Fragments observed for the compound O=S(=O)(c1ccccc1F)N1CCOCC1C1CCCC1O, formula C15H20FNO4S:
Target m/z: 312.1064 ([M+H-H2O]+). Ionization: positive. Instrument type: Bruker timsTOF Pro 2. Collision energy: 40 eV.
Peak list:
84.045:44 95.030:100 122.097:21 123.036:24 124.076:16 152.108:35 153.116:36 158.992:93
